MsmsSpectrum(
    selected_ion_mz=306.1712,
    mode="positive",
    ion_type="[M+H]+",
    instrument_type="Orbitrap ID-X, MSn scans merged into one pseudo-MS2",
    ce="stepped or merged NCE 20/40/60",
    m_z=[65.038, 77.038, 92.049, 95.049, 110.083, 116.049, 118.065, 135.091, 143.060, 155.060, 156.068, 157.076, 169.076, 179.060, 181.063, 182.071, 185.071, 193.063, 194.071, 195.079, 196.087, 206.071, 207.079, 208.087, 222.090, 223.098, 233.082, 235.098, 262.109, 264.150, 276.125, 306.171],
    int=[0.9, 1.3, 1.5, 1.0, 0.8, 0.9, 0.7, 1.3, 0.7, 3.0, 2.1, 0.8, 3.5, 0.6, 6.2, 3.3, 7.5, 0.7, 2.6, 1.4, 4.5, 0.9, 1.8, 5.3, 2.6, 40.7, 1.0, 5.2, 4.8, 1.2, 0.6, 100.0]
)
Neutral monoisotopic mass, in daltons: 305.1640. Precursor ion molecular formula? C18H20N5+. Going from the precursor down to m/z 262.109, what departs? C3H8. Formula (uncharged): C18H19N5. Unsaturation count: 12. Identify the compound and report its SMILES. CCN(C=Nc1cc(C)c(C#N)c2nc3ccccc3n12)CC.
